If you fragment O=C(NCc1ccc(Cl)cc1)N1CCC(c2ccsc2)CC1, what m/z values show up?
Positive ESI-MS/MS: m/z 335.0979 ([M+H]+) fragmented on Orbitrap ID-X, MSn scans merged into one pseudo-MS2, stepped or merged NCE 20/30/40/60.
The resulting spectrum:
+++ (30-100%) | 84.081; 125.015; 168.084
++ (5-30%) | 55.054; 56.049; 97.010; 194.063; 335.097
